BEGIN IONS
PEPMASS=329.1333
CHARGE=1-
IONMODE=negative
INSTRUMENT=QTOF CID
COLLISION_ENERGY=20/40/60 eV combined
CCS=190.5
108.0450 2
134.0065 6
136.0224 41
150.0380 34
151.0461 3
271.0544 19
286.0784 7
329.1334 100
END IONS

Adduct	[M-H]-
Precursor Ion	C18H21N2O2S-
Formula	C18H22N2O2S
Rdbe	9
Smiles	c1cc(C(C)NC(=O)c2ccc(C)[nH]c2=O)ccc1SC(C)C
